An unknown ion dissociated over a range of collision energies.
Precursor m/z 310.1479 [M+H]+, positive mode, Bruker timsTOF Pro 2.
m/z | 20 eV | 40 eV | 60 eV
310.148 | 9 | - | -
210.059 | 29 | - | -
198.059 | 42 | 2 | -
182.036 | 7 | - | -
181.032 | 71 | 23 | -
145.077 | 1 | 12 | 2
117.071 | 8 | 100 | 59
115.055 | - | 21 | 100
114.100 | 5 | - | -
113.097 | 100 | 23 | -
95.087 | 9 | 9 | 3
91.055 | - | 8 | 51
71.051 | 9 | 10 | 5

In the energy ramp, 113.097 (C7H13O+) starts as the base peak and 115.055 (C9H7+) ends as it.
Formula	C16H23NO3S
Smiles	CC(NS(=O)(=O)c1ccc2c(c1)CCC2)C1CCCOC1
Name	N-[1-(oxan-3-yl)ethyl]-2,3-dihydro-1H-indene-5-sulfonamide
